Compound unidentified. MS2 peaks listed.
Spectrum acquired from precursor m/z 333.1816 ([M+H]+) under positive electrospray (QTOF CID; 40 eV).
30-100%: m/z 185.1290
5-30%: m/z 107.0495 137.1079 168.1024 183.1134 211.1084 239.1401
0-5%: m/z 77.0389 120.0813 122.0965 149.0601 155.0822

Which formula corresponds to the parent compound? C18H24N2O4
Deduced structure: O=C(CCOc1ccccc1)N1CCC2(CC1)CC(O)CNC2=O
